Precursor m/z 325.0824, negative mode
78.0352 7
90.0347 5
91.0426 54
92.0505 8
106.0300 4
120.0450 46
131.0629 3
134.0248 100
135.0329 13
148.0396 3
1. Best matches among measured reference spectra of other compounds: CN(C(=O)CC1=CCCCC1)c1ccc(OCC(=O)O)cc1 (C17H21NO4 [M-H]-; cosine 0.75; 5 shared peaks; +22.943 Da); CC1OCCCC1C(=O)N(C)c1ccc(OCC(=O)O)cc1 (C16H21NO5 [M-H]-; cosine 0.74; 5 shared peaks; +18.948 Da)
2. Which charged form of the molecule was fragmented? [M-H]-
3. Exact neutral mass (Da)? 326.0903
4. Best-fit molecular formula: C17H14N2O5
5. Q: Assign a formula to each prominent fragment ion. 135.0329 C7H5NO2-, 134.0248 C7H4NO2-, 120.0450 C7H6NO-, 106.0300 C6H4NO-, 92.0505 C6H6N-, 91.0426 C6H5N-, 90.0347 C6H4N-
6. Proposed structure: COC(=O)c1ccc(NC(=O)Cn2ccc3occc3c2=O)cc1
7. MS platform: Bruker timsTOF Pro 2
8. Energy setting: 60 eV
9. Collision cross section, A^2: 192.3
